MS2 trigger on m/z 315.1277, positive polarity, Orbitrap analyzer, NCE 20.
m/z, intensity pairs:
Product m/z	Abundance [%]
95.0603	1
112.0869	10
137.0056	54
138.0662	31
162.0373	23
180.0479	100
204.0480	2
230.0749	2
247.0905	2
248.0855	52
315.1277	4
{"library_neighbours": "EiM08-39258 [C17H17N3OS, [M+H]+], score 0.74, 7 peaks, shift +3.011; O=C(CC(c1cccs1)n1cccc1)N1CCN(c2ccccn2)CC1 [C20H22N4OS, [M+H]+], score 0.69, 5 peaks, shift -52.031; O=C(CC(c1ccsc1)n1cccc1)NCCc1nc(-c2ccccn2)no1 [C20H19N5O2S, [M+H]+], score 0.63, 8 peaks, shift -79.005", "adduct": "[M+H]+", "formula": "C16H18N4OS", "smiles": "O=C(CC(c1ccsc1)n1cccc1)NCCn1cccn1", "name": "N-[2-(1H-pyrazol-1-yl)ethyl]-3-(1H-pyrrol-1-yl)-3-(thiophen-3-yl)propanamide"}
